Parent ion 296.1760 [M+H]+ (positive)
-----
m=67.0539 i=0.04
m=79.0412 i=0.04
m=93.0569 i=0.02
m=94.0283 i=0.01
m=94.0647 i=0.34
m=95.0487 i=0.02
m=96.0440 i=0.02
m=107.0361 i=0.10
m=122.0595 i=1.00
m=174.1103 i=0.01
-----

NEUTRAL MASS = 295.1685
FORMULA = C18H21N3O
FRAGMENTS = 122.0595 C7H8NO+, 107.0361 C6H5NO+, 94.0647 C6H8N+, 79.0412 C5H5N+, 67.0539 C5H7+
GROUPS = amide; aniline nitrogen; benzene ring
SMILES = CCc1[nH]ccc1C(=O)N1CCN(C2CC2)c2ccccc21
INSTRUMENT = Orbitrap ID-X
COLLISION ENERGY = NCE 60
